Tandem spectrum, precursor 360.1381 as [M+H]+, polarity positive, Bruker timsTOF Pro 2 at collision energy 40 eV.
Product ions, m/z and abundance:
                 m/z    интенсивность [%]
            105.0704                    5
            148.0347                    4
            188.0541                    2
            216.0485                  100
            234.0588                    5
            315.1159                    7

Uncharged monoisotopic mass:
359.1304
Give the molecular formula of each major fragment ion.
315.1159 C17H19N2O2S+, 216.0485 C12H10NOS+, 105.0704 C8H9+
Neutral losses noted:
CH3NO (formamide (or NH3 + CO)) to 315.1159
Proposed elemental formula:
C18H21N3O3S
Compound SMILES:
Cc1ccc(Cc2nc(C(=O)N3CCOC(C)C3C(N)=O)cs2)cc1
